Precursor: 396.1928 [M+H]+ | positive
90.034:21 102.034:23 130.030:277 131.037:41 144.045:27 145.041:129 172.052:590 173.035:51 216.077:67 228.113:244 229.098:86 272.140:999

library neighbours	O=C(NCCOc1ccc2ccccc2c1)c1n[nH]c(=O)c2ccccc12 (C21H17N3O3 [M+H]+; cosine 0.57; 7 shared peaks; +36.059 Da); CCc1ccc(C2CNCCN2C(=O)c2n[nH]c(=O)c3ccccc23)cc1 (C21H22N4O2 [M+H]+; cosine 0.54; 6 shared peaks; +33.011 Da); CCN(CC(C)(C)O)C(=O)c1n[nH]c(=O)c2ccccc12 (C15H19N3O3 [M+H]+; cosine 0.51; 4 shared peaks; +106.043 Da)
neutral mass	395.1845
formula	C22H25N3O4
fragments	272.140 C15H18N3O2+; 228.113 C13H14N3O+; 172.052 C9H6N3O+; 145.041 C8H5N2O+; 130.030 C8H4NO+
smiles	Cc1ccc(C2COCCN2C(=O)c2nn(CC(C)C)c(=O)c3ccccc23)o1
name	4-[3-(5-methylfuran-2-yl)morpholine-4-carbonyl]-2-(2-methylpropyl)-1,2-dihydrophthalazin-1-one
instrument	Bruker timsTOF Pro 2
collision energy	stepped 20/40/60 eV
ccs	210.1
